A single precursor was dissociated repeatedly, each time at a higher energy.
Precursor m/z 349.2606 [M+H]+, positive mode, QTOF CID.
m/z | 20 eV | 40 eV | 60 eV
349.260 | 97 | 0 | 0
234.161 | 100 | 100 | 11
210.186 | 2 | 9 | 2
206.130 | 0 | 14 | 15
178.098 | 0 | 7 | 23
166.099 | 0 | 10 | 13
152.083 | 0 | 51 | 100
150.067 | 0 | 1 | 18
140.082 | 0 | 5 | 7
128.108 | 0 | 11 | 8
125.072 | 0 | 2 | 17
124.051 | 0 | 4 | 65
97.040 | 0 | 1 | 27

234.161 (C13H20N3O+) dominates at low energy and 152.083 (C7H10N3O+) at high energy.
Formula	C19H32N4O2
Smiles	CCn1ccnc(N2CCC(CCN3CC(C)OC(C)C3)CC2)c1=O
Name	3-{4-[2-(2,6-dimethylmorpholin-4-yl)ethyl]piperidin-1-yl}-1-ethyl-1,2-dihydropyrazin-2-one
